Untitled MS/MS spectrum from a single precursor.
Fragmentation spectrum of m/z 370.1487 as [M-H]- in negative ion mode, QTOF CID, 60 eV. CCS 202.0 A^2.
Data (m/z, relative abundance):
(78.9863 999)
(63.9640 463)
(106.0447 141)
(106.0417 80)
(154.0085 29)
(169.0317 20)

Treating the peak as [M-H]- leaves a neutral of 370.1487 + 1.0073 = 371.1560 Da.
10 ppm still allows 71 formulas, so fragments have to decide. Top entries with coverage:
C21H25NO3S +1.2 ppm, 100%
C11H23F2N7O3S +2.3 ppm, 100%
C15H26N5O2PS +4.0 ppm, 100%
C14H22FN7O2S +5.4 ppm, 100%
Equal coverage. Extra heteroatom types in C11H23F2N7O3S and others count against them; C21H25NO3S stands (+1.2 ppm, RDBE 10).
Interpretation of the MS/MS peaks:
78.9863 CH3O2S-, loss of C20H21NO
63.9640 O2S-, loss of C21H24NO
Suggested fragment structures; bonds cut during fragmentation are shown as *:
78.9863 *S(C)(=O)=O
Formula C21H25NO3S - structure C1CCc2cc(C(C)NC(=O)c3ccc(C)c(S(C)(=O)=O)c3)ccc2C1.
